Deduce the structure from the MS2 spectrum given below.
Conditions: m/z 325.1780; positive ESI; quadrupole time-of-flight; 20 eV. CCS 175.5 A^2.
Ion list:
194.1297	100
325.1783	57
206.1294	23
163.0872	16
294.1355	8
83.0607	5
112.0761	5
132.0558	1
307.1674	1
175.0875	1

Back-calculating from [M+H]+, 325.1780 - 1.0073 yields a neutral mass of 324.1707 Da.
formula_candidates=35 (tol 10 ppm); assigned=C17H20N6O; error=+2.7 ppm; rdbe=11
Fragment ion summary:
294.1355 C16H16N5O+, loss of methylamine (CH5N)
206.1294 C11H16N3O+, loss of C6H5N3
194.1297 C10H16N3O+, loss of C7H5N3
163.0872 C9H11N2O+, loss of C8H10N4
83.0607 C4H7N2+, loss of C13H14N4O
Here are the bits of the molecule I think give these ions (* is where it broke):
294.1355 *C(=O)CCC(CNc1cnccc1C#N)C(*)c1nccn1C
206.1294 *CC1CCC(=O)N(C)C1c1nccn1C
194.1297 *C1CCC(=O)N(C)C1c1nccn1C
83.0607 *c1nccn1C
Conclusion: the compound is CN1C(=O)CCC(CNc2cnccc2C#N)C1c1nccn1C, formula C17H20N6O.
